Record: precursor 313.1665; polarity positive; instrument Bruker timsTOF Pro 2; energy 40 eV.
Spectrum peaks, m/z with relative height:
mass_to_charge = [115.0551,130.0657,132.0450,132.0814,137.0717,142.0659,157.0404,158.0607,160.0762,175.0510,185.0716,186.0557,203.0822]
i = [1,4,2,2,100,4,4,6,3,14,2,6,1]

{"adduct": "[M+H]+", "formula": "C17H20N4O2", "smiles": "C1CCc2c(C(N)=O)cccc2N1C(=O)c1c(C)nn(C)c1C", "name": "1-(1,3,5-trimethyl-1H-pyrazole-4-carbonyl)-1,2,3,4-tetrahydroquinoline-5-carboxamide"}
